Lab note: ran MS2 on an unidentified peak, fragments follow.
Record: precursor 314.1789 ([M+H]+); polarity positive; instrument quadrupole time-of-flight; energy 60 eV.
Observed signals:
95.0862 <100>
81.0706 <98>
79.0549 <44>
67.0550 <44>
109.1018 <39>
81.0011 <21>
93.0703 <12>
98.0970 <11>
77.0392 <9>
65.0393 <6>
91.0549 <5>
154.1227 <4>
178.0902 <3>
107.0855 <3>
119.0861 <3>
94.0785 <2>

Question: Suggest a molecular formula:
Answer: C16H27NO3S
Question: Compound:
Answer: 2-{bicyclo[2.2.1]heptan-2-yl}-N-(3-methanesulfonylcyclohexyl)acetamide
Question: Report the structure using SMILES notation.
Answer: CS(=O)(=O)C1CCCC(NC(=O)CC2CC3CCC2C3)C1
